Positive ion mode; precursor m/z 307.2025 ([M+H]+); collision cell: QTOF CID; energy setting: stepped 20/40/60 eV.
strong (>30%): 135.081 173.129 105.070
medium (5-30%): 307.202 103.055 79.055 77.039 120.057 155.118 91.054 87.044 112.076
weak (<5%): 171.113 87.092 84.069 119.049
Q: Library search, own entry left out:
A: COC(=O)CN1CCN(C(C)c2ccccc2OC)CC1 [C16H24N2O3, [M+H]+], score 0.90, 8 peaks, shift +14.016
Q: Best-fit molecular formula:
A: C17H26N2O3
Q: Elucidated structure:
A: COc1cccc(C(C)N2CCN(CCCC(=O)O)CC2)c1
